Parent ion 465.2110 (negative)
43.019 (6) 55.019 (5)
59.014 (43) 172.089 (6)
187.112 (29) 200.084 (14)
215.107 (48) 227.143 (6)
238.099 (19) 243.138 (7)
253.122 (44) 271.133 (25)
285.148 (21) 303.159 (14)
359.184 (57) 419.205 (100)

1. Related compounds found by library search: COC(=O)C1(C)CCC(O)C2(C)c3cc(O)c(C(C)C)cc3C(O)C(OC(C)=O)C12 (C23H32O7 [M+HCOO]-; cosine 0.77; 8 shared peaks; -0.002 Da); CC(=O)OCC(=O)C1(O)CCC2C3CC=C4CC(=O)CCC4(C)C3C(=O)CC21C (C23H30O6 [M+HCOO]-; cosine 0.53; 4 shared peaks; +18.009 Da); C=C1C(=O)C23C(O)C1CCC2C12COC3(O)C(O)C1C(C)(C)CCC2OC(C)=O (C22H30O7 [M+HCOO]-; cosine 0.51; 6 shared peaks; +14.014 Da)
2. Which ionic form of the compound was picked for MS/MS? [M+HCOO]-
3. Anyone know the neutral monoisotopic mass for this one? 420.2148
4. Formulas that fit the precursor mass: C17H30F2N6O2S (+2.1 ppm), C18H33ClN4O5 (-2.7 ppm), C24H30F2O4 (+3.8 ppm), C22H32F4OS (+4.3 ppm), C23H32O7 (-4.8 ppm); 54 CHNOPSFCl formulas within 5 ppm
5. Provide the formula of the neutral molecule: C23H32O7
6. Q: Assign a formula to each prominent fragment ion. 419.205 C23H31O7-, 359.184 C21H27O5-, 215.107 C14H15O2-
7. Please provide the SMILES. COC(=O)C1(C)CCC(O)C2(C)c3c(O)cc(C(C)C)cc3C(O)C(OC(C)=O)C12
8. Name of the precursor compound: Methyl 6-(acetyloxy)-1,7,11-trihydroxyabieta-8(14),9(11),12-trien-18-oate
9. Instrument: Orbitrap ID-X, MSn scans merged into one pseudo-MS2
10. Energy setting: NCE 15/20/40/60 merged
